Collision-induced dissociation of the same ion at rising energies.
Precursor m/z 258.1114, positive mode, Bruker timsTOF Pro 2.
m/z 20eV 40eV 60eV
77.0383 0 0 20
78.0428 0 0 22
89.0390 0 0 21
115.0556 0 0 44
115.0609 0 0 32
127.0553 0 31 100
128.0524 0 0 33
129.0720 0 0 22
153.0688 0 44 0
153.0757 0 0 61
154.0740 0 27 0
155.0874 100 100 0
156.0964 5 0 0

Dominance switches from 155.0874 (C12H11+) to 127.0553 (C10H7+) across the collision energy range.
Question: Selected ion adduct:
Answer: [M+H]+
Question: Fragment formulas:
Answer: 155.0874 C12H11+; 153.0688 C12H9+; 129.0720 C10H9+; 127.0553 C10H7+; 77.0383 C6H5+
Question: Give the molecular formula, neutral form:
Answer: C15H15NO3
Question: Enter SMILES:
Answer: c1ccc2ccc(C(C)C(=O)NCC(=O)O)cc2c1
